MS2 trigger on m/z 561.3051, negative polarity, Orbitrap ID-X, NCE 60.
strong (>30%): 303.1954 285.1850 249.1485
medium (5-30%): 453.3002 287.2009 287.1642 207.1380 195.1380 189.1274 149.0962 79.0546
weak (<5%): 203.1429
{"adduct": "[M+HCOO]-", "formula": "C30H44O7", "smiles": "CC(CC(=O)CC(C)C1CC(=O)C2(C)C3=C(C(=O)CC12C)C1(C)CCC(O)C(C)(C)C1CC3O)C(=O)O", "name": "Ganoderic acid B"}
